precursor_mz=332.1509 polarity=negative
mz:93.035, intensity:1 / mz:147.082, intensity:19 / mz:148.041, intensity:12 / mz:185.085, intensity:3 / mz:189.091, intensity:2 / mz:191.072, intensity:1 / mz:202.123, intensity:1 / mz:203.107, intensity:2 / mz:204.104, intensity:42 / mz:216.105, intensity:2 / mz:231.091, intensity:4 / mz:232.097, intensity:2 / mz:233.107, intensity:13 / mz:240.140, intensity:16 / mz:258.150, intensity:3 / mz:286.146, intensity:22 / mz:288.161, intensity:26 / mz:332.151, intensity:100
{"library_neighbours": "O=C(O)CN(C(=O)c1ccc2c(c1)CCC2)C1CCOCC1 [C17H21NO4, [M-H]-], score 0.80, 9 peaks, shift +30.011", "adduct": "[M-H]-", "candidate_formulas": "C18H23NO5 (+1.7 ppm), C16H22F3NO3 (+9.0 ppm), C14H24F5NS (+9.6 ppm); 37 CHNOPSFCl formulas within 10 ppm", "formula": "C18H23NO5", "precursor_ion": "C18H22NO5-", "fragments": "288.161 C17H22NO3-, 286.146 C17H20NO3-, 240.140 C16H18NO-, 204.104 C12H14NO2-, 147.082 C10H11O-", "rdbe": "8", "smiles": "O=C(O)CN(C(=O)c1ccc(OCC2CC2)cc1)C1CCOCC1", "instrument": "Bruker timsTOF Pro 2", "collision_energy": "20 eV", "ccs": "191.8"}
